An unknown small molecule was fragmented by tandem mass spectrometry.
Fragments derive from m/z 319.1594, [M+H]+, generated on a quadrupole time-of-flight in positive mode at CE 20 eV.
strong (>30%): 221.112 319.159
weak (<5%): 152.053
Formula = C16H22N4OS
Smiles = CCc1nnc(CN2CCCC(c3nc4c(s3)CCC4)C2)o1
